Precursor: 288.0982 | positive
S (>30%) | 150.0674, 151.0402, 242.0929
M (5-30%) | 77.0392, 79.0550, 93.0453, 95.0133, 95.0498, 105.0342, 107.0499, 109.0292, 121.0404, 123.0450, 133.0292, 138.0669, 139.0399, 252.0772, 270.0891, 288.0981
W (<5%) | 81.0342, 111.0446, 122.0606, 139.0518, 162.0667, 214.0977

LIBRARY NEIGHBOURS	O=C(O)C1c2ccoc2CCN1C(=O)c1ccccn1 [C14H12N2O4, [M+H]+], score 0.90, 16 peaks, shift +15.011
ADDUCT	[M+H]+
NEUTRAL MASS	287.0906
CANDIDATE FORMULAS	C14H13N3O4 (+1.1 ppm), C9H13F4N3O3 (+5.6 ppm), C9H22ClN3OS2 (+5.7 ppm), C9H19FNO6P (-8.6 ppm), C8H18ClN3O6 (+8.7 ppm); 35 CHNOPSFCl formulas within 10 ppm
FORMULA	C14H13N3O4
FRAGMENTS	242.0929 C13H12N3O2+; 151.0402 C8H7O3+; 150.0674 C7H8N3O+; 123.0450 C7H7O2+; 121.0404 C6H5N2O+; 105.0342 C7H5O+; 95.0498 C6H7O+; 77.0392 C6H5+
SMILES	C(=O)(c1ccc(C)nn1)N1CCc2occc2C1C(=O)O
INSTRUMENT	Bruker timsTOF Pro 2
COLLISION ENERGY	stepped 20/40/60 eV
CCS	161.5
